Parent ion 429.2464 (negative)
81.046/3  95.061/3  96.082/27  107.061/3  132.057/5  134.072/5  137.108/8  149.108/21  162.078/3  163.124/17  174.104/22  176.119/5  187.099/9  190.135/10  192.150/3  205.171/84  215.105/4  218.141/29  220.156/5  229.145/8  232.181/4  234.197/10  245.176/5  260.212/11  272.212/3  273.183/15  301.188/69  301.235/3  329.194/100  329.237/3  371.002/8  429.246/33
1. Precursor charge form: [M-H]-
2. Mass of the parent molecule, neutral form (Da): 430.2553
3. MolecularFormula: C19H30N10O2
4. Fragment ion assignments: 329.194 C14H21N10-; 273.183 C14H21N6-; 132.057 C7H6N3-
5. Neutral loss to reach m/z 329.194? C5H8O2
6. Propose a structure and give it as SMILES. CC(C)(C)n1cc(CN(Cc2cn(CC(=O)O)nn2)Cc2cn(C(C)(C)C)nn2)nn1
7. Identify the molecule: BTTAA
8. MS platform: Orbitrap ID-X
9. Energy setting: NCE 30%
